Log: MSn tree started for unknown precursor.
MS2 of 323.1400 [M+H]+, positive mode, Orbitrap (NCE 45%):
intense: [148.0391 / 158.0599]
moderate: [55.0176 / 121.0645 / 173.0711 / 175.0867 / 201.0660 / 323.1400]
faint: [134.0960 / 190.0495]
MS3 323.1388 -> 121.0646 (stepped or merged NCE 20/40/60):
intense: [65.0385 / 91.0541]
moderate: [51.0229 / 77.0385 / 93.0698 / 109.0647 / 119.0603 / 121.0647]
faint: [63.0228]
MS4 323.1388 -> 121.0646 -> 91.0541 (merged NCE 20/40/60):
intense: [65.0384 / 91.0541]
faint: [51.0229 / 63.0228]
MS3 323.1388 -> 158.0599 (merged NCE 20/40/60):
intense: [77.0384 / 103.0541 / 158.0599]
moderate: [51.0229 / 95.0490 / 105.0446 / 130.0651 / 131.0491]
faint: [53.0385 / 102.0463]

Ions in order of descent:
C19H19N2O3+ -(C11H10N2O2)-> C8H9O+ -(CH2O)-> C7H7+
C19H19N2O3+ -(C9H11NO2)-> C10H8NO+
1. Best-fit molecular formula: C19H18N2O3
2. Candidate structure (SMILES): COc1ccccc1CC(=O)NCc1ccc(-c2ccco2)nc1
